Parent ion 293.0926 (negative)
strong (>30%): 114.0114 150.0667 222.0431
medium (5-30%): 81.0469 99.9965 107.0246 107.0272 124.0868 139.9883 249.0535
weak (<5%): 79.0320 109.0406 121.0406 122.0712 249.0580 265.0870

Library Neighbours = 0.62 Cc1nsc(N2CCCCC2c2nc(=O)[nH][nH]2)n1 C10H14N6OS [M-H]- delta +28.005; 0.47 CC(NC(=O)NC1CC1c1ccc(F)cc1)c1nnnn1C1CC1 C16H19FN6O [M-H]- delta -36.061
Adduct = [M-H]-
Candidate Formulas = C9H18N4O5S (+0.3 ppm), C12H15ClN6O (+1.0 ppm), C11H19ClF4O2 (-3.7 ppm), C6H17ClF2N6O3 (-6.8 ppm); 38 CHNOPSFCl formulas within 10 ppm
Formula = C12H15ClN6O
Fragments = 265.0870 C12H14ClN4O-, 150.0667 C7H8N3O-, 124.0868 C6H10N3-, 121.0406 C6H5N2O-, 114.0114 C5H5ClN-, 107.0246 C5H3N2O-, 99.9965 C4H3ClN-, 81.0469 C4H5N2-
Smiles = Cn1cc(Cl)cc1C(=O)NC1CNCC1n1ccnn1
Instrument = Bruker timsTOF Pro 2
Collision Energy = 40 eV
Ccs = 166.1
